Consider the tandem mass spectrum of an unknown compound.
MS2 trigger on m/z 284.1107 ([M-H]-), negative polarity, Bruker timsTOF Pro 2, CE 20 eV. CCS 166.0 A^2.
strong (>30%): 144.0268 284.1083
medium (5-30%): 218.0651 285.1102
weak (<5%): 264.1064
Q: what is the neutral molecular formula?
C14H17F2NO3
Identify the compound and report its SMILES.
Oc1ccc(CN2CCOC3(CCOC3)C2)c(F)c1F
Compound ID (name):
4-({2,6-dioxa-9-azaspiro[4.5]decan-9-yl}methyl)-2,3-difluorophenol
